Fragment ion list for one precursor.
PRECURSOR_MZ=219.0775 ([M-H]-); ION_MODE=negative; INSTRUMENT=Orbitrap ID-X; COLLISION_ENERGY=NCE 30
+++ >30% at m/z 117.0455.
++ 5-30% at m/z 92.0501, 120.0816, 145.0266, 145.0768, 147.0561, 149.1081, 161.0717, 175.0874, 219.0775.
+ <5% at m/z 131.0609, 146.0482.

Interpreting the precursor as [M-H]- gives M = 219.0775 + 1.0073, i.e. 220.0848 Da.
We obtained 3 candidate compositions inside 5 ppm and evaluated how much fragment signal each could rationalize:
C11H12N2O3 -0.1 ppm, 85%
C9H14F2N2S +0.9 ppm, 19%
C6H13ClN6O +3.8 ppm, 5%
C9H14F2N2S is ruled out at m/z 147.0561, a fragment that C11H12N2O3 explains as C8H7N2O-.
Fragments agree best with C11H12N2O3, which has 7 rings plus double bonds and a -0.1 ppm error.
What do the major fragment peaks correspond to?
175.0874 C10H11N2O-, loss of carbon dioxide (CO2)
161.0717 C9H9N2O-, loss of C2H2O2
147.0561 C8H7N2O-, loss of C3H4O2
145.0768 C9H9N2-, loss of C2H2O3
117.0455 C7H5N2-, loss of C4H6O3
Interpreted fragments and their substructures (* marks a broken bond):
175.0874 *Cn1c(=O)n(CC)c2ccccc21
161.0717 *n1c(=O)n(CC)c2ccccc21
Formula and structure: C11H12N2O3; CCn1c(=O)n(CC(=O)O)c2ccccc21
